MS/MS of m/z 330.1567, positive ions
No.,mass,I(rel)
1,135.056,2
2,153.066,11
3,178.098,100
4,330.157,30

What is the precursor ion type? [M+H]+. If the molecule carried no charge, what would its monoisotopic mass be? 329.1488. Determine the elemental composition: C16H19N5O3. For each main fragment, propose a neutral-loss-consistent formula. 178.098 C9H12N3O+; 153.066 C7H9N2O2+. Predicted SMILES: CNC(=O)c1cc(OC2CCN(c3nccc(OC)n3)C2)ccn1. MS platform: Bruker timsTOF Pro 2. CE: 20 eV. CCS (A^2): 171.9.
